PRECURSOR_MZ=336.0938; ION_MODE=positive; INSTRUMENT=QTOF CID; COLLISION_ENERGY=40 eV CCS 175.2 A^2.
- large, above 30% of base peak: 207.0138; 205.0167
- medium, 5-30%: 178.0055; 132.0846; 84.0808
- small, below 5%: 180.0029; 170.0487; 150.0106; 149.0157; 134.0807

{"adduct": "[M+H]+", "formula": "C16H18ClN3OS", "fragments": "205.0167 C10H6ClN2O+; 132.0846 C6H14NS+; 84.0808 C5H10N+", "rdbe": "9", "smiles": "CSCC1CCN(C(=O)c2c[nH]nc2-c2ccccc2Cl)C1"}
